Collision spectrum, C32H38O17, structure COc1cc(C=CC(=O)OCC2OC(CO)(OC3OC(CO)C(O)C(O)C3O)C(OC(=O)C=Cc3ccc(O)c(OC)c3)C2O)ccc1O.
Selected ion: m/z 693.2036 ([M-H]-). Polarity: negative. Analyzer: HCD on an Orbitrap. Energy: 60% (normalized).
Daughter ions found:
Tall [above 30% of base peak] at m/z 160.0165, 175.0399.
Medium [5-30%] at m/z 132.0217, 134.0374, 193.0503.
Short [below 5%] at m/z 59.0137, 149.0606, 178.0270.
